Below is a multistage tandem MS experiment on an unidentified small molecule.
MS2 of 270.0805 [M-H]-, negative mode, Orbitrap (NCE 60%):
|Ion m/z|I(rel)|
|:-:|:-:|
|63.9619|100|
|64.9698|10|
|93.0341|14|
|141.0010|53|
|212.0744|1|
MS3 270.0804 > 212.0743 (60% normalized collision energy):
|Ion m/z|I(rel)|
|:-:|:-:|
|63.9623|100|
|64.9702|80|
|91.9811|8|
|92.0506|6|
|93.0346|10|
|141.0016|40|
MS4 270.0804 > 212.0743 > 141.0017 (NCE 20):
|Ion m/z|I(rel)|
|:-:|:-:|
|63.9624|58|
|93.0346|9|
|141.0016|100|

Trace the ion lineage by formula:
C12H16NO4S- -(C2H2O2)-> C10H14NO2S- -(C4H9N)-> C6H5O2S-
1. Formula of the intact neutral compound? C12H17NO4S
2. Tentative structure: CC(C)CN(CC(=O)O)S(=O)(=O)c1ccccc1
